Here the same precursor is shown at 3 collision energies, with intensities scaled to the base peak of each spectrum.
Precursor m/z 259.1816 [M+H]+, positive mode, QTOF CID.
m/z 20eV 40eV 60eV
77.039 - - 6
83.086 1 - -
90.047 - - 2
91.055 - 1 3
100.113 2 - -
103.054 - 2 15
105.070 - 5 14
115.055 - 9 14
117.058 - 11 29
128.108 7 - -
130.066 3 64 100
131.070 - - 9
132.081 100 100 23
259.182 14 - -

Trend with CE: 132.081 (C9H10N+) dominant early, 130.066 (C9H8N+) dominant late.
Q: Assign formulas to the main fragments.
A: 132.081 C9H10N+; 130.066 C9H8N+; 117.058 C8H7N+; 115.055 C9H7+; 105.070 C8H9+; 103.054 C8H7+
Q: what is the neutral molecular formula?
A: C16H22N2O
Q: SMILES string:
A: CC(CC1CC1)NC(=O)C1Cc2ccccc2CN1
